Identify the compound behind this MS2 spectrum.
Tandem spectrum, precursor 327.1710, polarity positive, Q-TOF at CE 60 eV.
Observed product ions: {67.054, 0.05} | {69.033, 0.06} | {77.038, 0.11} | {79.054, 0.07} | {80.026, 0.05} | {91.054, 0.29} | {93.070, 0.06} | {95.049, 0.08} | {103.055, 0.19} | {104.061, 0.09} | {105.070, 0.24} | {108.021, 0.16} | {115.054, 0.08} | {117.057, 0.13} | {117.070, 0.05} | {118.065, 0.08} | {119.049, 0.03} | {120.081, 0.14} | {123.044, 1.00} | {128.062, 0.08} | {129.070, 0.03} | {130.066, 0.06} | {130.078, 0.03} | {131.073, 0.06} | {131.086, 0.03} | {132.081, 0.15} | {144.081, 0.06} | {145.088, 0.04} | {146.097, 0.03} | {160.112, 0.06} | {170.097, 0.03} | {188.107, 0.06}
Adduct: [M+H]+
Formula: C19H22N2O3
Smiles: O=C(NCc1ccc(CN2CCCC2=O)cc1)c1ccoc1CC
